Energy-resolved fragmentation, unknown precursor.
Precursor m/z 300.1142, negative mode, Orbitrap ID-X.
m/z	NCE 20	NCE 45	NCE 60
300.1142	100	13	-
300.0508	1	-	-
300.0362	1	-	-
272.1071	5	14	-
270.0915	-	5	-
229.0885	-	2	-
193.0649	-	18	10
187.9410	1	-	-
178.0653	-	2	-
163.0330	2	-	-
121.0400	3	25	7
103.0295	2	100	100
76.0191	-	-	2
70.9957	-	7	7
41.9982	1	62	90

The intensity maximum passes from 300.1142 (C19H14N3O-) at low energy to 103.0295 (C6H3N2-) at high energy.
Adduct	[M-H]-
Fragments	121.0400 C6H5N2O-, 103.0295 C6H3N2-, 41.9982 CNO-
Formula	C19H15N3O
Smiles	O=C(NN=Cc1ccc2c3c(cccc13)CC2)c1cccnc1
